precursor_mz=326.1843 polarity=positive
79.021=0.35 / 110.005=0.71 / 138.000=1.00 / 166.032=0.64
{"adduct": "[M+Na]+", "formula": "C17H25N3O2", "instrument": "Orbitrap ID-X", "collision_energy": "NCE 60%"}
